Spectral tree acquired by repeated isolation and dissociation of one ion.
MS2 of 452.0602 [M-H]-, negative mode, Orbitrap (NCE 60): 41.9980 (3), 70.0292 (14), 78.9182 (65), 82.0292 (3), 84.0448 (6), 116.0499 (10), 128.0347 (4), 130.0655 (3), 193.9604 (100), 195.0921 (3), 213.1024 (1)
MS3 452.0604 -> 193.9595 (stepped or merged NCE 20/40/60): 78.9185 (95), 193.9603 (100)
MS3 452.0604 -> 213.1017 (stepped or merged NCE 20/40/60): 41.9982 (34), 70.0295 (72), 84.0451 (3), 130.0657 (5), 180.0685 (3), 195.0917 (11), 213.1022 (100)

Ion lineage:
C22H19BrN3O3- -(C9H6BrNO2)-> C13H13N2O-
Top-ranked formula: C22H20BrN3O3
Into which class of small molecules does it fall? Organic acids and derivatives > Carboxylic acids and derivatives
Elucidated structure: O=C(CCn1ccc2ccc(Br)cc21)NC(Cc1c[nH]c2ccccc12)C(=O)O
